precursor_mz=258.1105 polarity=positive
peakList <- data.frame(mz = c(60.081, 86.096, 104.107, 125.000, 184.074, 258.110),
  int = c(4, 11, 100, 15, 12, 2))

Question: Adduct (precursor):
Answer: [M]+
Question: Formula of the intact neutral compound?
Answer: C8H21NO6P+
Question: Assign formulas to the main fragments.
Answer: 184.074 C5H15NO4P+; 125.000 C2H6O4P+; 104.107 C5H14NO+
Question: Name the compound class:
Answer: Glycerophospholipids / Glycerophosphocholines
Question: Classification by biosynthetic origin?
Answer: Fatty acids / Glycerophospholipids
Question: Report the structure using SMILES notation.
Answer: C[N+](C)(C)CCOP(=O)(O)OCC(O)CO
Question: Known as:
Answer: Choline Alfoscerate
Question: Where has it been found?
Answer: Homo sapiens, Caenorhabditis elegans
Question: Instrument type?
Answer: Orbitrap ID-X
Question: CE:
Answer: 30% (normalized)
